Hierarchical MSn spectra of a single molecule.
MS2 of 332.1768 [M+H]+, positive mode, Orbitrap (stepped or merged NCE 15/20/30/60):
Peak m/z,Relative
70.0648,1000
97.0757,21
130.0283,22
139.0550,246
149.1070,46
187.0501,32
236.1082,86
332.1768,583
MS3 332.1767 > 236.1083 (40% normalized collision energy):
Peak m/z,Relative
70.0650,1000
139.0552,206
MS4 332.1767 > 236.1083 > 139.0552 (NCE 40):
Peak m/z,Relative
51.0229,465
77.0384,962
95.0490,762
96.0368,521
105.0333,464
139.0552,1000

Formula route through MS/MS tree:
C18H23FN3O2+ -(C5H8N2)-> C13H15FNO2+ -(C5H7NO)-> C8H8FO+
Question: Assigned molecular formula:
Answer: C18H22FN3O2
Question: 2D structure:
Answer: c1(C)n[nH]c(C)c1C1CCCN1C(=O)Cc1ccc(OC)c(F)c1
Question: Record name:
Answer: 1-[2-(3,5-dimethyl-1H-pyrazol-4-yl)pyrrolidin-1-yl]-2-(3-fluoro-4-methoxyphenyl)ethan-1-one
